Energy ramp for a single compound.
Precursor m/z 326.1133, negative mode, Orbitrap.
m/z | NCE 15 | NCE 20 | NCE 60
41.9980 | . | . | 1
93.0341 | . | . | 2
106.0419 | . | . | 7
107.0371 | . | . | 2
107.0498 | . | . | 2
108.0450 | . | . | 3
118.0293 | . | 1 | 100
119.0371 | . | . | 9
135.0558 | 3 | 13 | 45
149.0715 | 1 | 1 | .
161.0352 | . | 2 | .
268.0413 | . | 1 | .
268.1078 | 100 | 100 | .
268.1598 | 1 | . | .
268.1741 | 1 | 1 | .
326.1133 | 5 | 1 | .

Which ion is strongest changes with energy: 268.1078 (C15H14N3O2-) at the low end, 118.0293 (C7H4NO-) at the high end.
{"adduct": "[M-H]-", "fragments": "268.1078 C15H14N3O2-; 135.0558 C7H7N2O-; 118.0293 C7H4NO-", "formula": "C17H17N3O4", "smiles": "Cc1ccc(NC(=O)NN=Cc2ccc(OCC(=O)O)cc2)cc1", "name": "{4-[(E)-{2-[(4-methylphenyl)carbamoyl]hydrazinylidene}methyl]phenoxy}acetic acid"}
